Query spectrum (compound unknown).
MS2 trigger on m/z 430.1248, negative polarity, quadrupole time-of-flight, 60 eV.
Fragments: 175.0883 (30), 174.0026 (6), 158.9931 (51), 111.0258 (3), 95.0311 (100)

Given [M-H]-, one obtains M = 430.1248 + 1.0073 = 431.1321 Da.
We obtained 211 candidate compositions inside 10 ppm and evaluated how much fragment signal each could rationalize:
C15H21F4N3O7 +1.2 ppm, 100%
C21H22FN3O4S +1.3 ppm, 100%
C13H22Cl2F3N9 -1.5 ppm, 100%
C13H18FN9O7 +1.7 ppm, 100%
Fragments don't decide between C21H22FN3O4S and C15H21F4N3O7 here. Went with C21H22FN3O4S (+1.3 ppm, RDBE 12).
The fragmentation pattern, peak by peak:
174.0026 C6H5FNO2S-, loss of C15H16N2O2
158.9931 C6H4FO2S-, loss of C15H17N3O2
95.0311 C6H4F-, loss of C15H17N3O4S
For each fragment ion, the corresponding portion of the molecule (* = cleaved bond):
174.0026 *N(*)S(=O)(=O)c1ccc(F)cc1
158.9931 *S(=O)(=O)c1ccc(F)cc1
95.0311 *c1ccc(F)cc1
The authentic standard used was 1-(4-fluorobenzenesulfonyl)-N-[4-(2-oxopyrrolidin-1-yl)phenyl]pyrrolidine-2-carboxamide, C21H22FN3O4S, SMILES O=C(Nc1ccc(N2CCCC2=O)cc1)C1CCCN1S(=O)(=O)c1ccc(F)cc1.
